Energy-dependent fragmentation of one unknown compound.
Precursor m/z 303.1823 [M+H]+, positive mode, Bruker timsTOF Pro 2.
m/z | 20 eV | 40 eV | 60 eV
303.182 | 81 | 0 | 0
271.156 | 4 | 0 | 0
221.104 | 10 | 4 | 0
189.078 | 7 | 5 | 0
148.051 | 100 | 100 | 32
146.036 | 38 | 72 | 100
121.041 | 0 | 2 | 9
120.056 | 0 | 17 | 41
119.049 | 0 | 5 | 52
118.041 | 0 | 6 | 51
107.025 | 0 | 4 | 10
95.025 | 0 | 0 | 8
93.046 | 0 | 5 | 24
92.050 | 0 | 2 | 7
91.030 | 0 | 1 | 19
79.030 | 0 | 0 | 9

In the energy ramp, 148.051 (C7H6N3O+) starts as the base peak and 146.036 (C7H4N3O+) ends as it.
1. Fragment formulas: 148.051 C7H6N3O+, 146.036 C7H4N3O+, 120.056 C6H6N3+, 119.049 C8H7O+, 118.041 C6H4N3+
2. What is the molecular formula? C16H22N4O2
3. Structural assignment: COCCN(C(=O)c1cnn2ccncc12)C1CCC(C)C1
